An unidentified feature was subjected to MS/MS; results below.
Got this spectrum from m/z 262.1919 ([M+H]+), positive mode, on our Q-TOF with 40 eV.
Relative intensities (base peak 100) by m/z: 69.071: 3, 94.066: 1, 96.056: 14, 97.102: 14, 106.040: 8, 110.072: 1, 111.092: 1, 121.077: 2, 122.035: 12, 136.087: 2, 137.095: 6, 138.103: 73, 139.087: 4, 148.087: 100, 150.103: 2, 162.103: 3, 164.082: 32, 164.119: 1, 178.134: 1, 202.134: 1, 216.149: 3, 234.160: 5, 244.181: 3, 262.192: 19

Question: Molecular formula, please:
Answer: C15H23N3O
Question: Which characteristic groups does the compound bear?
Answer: amide, pyrazole
Question: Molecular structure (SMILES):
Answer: CC(C)(C(=O)Nc1cc2n(n1)CCCC2)C1CCC1
